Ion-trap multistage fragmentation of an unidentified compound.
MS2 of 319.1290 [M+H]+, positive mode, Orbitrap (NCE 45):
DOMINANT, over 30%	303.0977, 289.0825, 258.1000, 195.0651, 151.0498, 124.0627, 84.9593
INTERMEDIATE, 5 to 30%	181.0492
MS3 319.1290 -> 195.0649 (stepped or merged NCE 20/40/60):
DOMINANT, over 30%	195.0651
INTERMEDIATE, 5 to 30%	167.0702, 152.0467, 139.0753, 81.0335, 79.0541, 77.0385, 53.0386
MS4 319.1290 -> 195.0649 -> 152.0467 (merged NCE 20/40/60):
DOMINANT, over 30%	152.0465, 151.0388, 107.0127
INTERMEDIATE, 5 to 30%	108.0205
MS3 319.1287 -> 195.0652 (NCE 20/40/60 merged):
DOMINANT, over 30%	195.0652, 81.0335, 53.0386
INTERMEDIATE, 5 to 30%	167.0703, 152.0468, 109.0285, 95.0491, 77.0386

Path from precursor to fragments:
C16H19N2O5+ -(C6H8N2O)-> C10H11O4+ -(C2H3O)-> C8H8O3+
FORMULA: C16H18N2O5
SMILES: c1c(C(=O)Nc2ccc(OC)nc2)cc(OC)c(OC)c1OC
